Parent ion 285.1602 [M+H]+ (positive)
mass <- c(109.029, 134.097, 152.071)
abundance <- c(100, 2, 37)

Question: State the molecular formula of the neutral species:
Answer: C17H20N2O2
Question: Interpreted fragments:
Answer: 152.071 C8H10NO2+, 109.029 C6H5O2+
Question: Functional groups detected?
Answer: amide; tertiary amine; benzene ring; piperazine; furan
Question: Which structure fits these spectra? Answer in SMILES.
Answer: Cc1ccoc1C(=O)N1CCN(C)CC1c1ccccc1
Question: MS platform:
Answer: Bruker timsTOF Pro 2
Question: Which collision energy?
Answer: 40 eV
Question: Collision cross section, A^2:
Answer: 169.7
